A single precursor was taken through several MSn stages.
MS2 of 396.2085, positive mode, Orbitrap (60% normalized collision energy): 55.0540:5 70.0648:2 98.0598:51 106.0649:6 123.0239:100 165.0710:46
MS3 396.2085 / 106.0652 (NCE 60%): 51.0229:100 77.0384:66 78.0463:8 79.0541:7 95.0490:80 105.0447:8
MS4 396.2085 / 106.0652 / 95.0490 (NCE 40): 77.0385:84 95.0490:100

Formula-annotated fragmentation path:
C23H27FN3O2+, minus C16H19FN2O2 gives C7H8N+
Q: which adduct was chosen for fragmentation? [M+H]+
Anyone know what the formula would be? C23H26FN3O2
Chemical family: Organic oxygen compounds > Organooxygen compounds > Carbonyl compounds
Elucidated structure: O=C(CCCN1CCC2(CC1)C(=O)NCN2c1ccccc1)c1ccc(F)cc1
Name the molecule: spiperone
